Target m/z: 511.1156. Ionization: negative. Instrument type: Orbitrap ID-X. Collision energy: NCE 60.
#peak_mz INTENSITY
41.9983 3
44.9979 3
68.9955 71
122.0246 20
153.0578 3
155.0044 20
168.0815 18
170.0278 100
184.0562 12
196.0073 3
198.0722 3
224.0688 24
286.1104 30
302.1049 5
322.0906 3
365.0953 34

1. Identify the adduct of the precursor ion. [M+HCOO]-
2. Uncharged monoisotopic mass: 466.1174
3. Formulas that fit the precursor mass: C22H21F3N2O4S (0.0 ppm), C14H26Cl2F6N4S (+3.1 ppm), C29H23O2PS (+3.8 ppm), C22H18F4N2O5 (+4.7 ppm); 193 CHNOPSFCl formulas within 5 ppm
4. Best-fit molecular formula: C22H21F3N2O4S
5. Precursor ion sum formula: C23H22F3N2O6S-
6. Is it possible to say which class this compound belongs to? Anilides
7. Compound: Esaxerenone
8. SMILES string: CS(=O)(=O)c1ccc(NC(=O)c2cn(CCO)c(-c3ccccc3C(F)(F)F)c2C)cc1
